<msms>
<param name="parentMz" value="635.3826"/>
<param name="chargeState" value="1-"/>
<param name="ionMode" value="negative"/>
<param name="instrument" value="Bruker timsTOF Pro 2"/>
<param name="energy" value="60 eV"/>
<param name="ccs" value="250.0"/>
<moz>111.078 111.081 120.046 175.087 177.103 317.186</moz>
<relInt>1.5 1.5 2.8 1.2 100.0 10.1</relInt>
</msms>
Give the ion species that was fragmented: [2M-H]-. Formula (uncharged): C18H26N2O3. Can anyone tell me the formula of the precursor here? C36H51N4O6-. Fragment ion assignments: 317.186 C18H25N2O3-, 177.103 C10H13N2O-. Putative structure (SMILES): O=C(C(O)C1CCCCC1)N1CCN(c2cccc(O)c2)CC1. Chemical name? 2-cyclohexyl-2-hydroxy-1-[4-(3-hydroxyphenyl)piperazin-1-yl]ethan-1-one.
